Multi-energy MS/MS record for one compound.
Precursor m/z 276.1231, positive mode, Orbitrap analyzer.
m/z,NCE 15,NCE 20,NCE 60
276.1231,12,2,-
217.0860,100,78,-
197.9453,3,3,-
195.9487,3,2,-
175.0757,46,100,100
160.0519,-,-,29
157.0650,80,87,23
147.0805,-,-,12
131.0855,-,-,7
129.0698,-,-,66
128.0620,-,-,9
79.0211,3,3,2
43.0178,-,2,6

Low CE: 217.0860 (C13H13O3+) most intense. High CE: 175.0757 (C11H11O2+) most intense.
- Which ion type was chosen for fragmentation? [M+NH4]+
- Write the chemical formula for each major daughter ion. 217.0860 C13H13O3+, 175.0757 C11H11O2+, 157.0650 C11H9O+, 147.0805 C10H11O+, 129.0698 C10H9+
- Suggest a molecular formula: C15H14O4
- Class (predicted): Benzenoids > Naphthalenes
- Top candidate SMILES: CC(=O)Oc1cc(C)c(OC(C)=O)c2ccccc12
- Name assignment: Acetomenaphthone
